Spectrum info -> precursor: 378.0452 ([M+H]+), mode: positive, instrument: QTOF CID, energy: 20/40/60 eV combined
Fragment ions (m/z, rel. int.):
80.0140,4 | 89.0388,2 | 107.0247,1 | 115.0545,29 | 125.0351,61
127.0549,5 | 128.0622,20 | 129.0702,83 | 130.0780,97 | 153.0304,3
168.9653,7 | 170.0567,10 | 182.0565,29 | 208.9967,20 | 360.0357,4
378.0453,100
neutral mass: 377.0375
formula: C16H16BrN3O3
rdbe: 10
smiles: C(=O)(O)c1cnn(CC(=O)N2CCCC2c2ccccc2Br)c1
